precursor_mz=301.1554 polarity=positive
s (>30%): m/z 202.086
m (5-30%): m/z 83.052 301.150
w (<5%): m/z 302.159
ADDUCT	[M+H-CH3OH]+
NEUTRAL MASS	332.1736
CANDIDATE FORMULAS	C18H24N2O4 (+2.2 ppm), C8H23ClF2N10 (-6.1 ppm), C18H25ClN4 (-7.3 ppm), C13H22F2N6O2 (-8.7 ppm), C16H23F3N2O2 (+9.6 ppm); 35 CHNOPSFCl formulas within 10 ppm
FORMULA	C18H24N2O4
FRAGMENTS	202.086 C12H12NO2+
SMILES	CCC(=O)N1CCc2cc(C(=O)NC(C)(C)CC(=O)OC)ccc21
INSTRUMENT	Bruker timsTOF Pro 2
COLLISION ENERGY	20 eV
CCS	176.3
